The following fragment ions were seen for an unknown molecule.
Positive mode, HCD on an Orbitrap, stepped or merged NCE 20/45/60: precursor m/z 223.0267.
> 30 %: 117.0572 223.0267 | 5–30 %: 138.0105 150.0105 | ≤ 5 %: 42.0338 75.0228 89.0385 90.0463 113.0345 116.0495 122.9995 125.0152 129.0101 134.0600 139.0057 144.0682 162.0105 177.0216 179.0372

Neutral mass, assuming [M+H]+: 223.0267 - 1.0073 = 222.0194 Da.
Candidate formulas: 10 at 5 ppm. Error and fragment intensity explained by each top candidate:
C9H7N2O3P 0.0 ppm, 100%
C10H7ClN2O2 -0.8 ppm, 100%
C5H4F2N4O4 -2.9 ppm, 21%
C6H5F3N4S +3.3 ppm, 47%
On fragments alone C10H7ClN2O2 and C9H7N2O3P are a draw. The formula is C10H7ClN2O2 (-0.8 ppm, RDBE 8).
Formulas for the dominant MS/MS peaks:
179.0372 C9H8ClN2+, loss of carbon dioxide (CO2)
125.0152 C7H6Cl+, loss of C3H2N2O2; chlorobenzyl
Possible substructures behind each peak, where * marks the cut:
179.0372 *c1cncn1-c1ccccc1Cl
Result: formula C10H7ClN2O2, SMILES c1(C(=O)O)cncn1-c1ccccc1Cl
